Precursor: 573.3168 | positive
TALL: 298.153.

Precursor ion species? [2M+Na]+. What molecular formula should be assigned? C15H21N3O2. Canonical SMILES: CCc1ccc(C)nc1NC(=O)C1CCCC(=O)N1C. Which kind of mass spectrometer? Bruker timsTOF Pro 2. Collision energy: 40 eV. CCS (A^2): 239.1.
